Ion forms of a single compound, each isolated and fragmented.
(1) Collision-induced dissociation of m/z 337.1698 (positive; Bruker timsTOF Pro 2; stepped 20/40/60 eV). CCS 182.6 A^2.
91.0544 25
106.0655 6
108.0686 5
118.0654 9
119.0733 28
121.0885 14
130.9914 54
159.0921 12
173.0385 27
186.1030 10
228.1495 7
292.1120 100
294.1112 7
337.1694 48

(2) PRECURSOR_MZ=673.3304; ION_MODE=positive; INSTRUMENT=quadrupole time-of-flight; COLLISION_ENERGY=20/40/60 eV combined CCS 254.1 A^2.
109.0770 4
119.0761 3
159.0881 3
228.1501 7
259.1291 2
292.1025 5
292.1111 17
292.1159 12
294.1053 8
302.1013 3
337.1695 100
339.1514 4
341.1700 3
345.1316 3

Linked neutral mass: 336.1625 from 337.1698 as [M+H]+; 336.1616 from 673.3304 as [2M+H]+
- Predicted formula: C16H24N4O2S
- Fragment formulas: from the [M+H]+ precursor, 292.1120 C14H18N3O2S+, 130.9914 C3H3N2O2S+, 121.0885 C8H11N+, 119.0733 C8H9N+, 91.0544 C7H7+
- Annotation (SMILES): Cc1ccc(CN(C)C)cc1NS(=O)(=O)c1cnn(C(C)C)c1
